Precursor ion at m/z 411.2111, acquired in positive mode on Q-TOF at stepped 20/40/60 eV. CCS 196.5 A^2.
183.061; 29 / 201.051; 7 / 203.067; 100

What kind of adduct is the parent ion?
[M+H]+
Anyone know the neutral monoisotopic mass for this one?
410.2031
Formulas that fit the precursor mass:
C19H33F2O5P (+1.1 ppm), C22H35O3PS (-1.5 ppm), C22H24F2N6 (+1.9 ppm), C18H30ClF3N4O (-5.4 ppm); 96 CHNOPSFCl formulas within 10 ppm
Give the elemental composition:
C22H24F2N6
Exercise: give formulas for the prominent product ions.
203.067 C13H9F2+, 201.051 C13H7F2+, 183.061 C13H8F+
Predicted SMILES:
Fc1ccc(C(c2ccc(F)cc2)N2CCN(Cc3nnnn3C3CC3)CC2)cc1
